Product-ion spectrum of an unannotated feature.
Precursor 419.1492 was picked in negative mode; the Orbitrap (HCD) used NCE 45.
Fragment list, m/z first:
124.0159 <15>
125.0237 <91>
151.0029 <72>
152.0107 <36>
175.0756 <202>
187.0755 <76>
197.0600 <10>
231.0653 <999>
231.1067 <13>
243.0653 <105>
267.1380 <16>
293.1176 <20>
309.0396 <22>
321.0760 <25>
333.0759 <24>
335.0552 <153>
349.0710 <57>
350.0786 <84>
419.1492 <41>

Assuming [M-H]-, what neutral mass results? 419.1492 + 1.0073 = 420.1565 Da.
A 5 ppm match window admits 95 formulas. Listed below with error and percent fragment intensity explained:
C20H25ClN4O4 +0.1 ppm, 99%
C23H26F2O3S -1.4 ppm, 99%
C13H25ClN10O2S -1.5 ppm, 99%
C25H24O6 -1.9 ppm, 99%
Equal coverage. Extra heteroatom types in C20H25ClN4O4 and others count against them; C25H24O6 stands (-1.9 ppm, RDBE 14).
Annotated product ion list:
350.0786 C20H14O6-, loss of C5H9
335.0552 C19H11O6-, loss of C6H12
243.0653 C14H11O4-, loss of C11H12O2
231.0653 C13H11O4-, loss of C12H12O2
187.0755 C12H11O2-, loss of C13H12O4
175.0756 C11H11O2-, loss of C14H12O4
151.0029 C7H3O4-, loss of C18H20O2; flavonoid A-ring RDA ion (1,3A-)
Fragment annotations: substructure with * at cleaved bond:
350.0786 *c1c(-c2ccc(O)c3c2OC(C)(C)C=C3)oc2cc(O)cc(O)c2c1=O
243.0653 *c1oc2cc(O)cc(O)c2c(=O)c1CC=C(C)C
175.0756 *c1ccc(O)c2c1OC(C)(C)C=C2
What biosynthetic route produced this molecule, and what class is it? Shikimates and Phenylpropanoids; Flavonoids
Compound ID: Kuwanon A; molecular formula C25H24O6; SMILES CC(C)=CCc1c(-c2ccc(O)c3c2OC(C)(C)C=C3)oc2cc(O)cc(O)c2c1=O
